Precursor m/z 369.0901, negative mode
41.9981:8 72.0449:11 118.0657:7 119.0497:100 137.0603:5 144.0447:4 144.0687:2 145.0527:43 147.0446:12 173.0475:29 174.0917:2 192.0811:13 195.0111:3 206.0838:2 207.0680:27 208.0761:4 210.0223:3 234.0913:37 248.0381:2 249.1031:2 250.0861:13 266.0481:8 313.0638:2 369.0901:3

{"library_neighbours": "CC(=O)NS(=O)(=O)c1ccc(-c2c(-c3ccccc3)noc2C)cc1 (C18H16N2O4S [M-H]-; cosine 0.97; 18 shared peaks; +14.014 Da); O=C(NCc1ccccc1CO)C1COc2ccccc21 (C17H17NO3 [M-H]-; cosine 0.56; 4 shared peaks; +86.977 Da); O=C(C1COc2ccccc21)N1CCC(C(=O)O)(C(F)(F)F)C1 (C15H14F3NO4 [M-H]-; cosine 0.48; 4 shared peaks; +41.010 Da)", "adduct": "[M-H]-", "candidate_formulas": "C14H18F4N2O3S (-0.1 ppm), C12H12F6N6O (-0.8 ppm), C17H20FO6P (-2.1 ppm), C19H18N2O4S (-3.7 ppm), C13H17F3N2O7 (-3.8 ppm); 69 CHNOPSFCl formulas within 5 ppm", "formula": "C19H18N2O4S", "precursor_ion": "C19H17N2O4S-", "smiles": "CCC(=O)NS(=O)(=O)c1ccc(-c2c(-c3ccccc3)noc2C)cc1", "name": "Parecoxib", "instrument": "Orbitrap ID-X", "collision_energy": "NCE 45%"}
